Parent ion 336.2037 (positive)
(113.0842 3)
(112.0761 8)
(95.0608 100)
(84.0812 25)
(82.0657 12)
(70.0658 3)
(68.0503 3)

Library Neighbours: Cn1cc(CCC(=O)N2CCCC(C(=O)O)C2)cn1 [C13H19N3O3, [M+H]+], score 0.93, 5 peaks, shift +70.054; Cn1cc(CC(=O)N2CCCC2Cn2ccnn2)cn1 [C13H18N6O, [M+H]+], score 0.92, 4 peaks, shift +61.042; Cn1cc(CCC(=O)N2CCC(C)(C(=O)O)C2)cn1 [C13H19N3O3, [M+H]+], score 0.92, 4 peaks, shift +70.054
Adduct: [M+H]+
Formula: C16H25N5O3
Diagnostic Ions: 84.0812 = tetrahydropyridinium (piperidine type)
Groups: amide, lactam, tertiary amine, pyrazole
Smiles: C1C(NC(=O)COCc2ccnn2C)CN1C1CCCN(C)C1=O
Instrument: Bruker timsTOF Pro 2
Collision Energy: 60 eV
Ccs: 178.6
